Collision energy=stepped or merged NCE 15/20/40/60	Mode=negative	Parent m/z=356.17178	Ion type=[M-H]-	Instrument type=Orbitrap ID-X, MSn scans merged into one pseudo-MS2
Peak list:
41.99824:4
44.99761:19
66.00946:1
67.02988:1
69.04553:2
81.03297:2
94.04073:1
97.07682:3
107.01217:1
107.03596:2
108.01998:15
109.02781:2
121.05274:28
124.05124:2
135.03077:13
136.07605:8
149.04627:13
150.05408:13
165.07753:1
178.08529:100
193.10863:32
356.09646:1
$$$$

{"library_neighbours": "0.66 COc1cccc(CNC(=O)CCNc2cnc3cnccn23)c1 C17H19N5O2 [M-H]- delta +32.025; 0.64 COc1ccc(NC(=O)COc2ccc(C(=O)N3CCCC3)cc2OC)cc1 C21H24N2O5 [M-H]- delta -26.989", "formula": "C18H23N5O3", "fragments": "193.10863 C9H13N4O-, 178.08529 C8H10N4O-, 150.05408 C6H6N4O-, 149.04627 C6H5N4O-, 136.07605 C8H10NO-, 135.03077 C5H3N4O-, 41.99824 CNO-", "diagnostic_ions": "41.99824 = cyanate", "groups": "methoxy, urea, benzene ring, pyrrolidine, pyrimidine", "smiles": "COc1ccc(NC(=O)Nc2cnc(OC)nc2N2CCCC2)c(C)c1"}
